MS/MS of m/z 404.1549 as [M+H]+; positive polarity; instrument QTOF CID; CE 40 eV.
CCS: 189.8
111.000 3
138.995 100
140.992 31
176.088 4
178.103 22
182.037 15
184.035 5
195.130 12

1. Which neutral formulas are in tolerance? C20H26N3O2PS (-1.8 ppm), C21H23ClFN3O2 (+3.3 ppm), C23H24ClF2NO (-9.5 ppm); 122 CHNOPSFCl formulas within 10 ppm
2. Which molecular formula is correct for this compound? C21H23ClFN3O2
3. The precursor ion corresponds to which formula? C21H24ClFN3O2+
4. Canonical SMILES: CC(NC(=O)c1ccccc1Cl)C(=O)NCC1CCN(c2ccc(F)cc2)C1
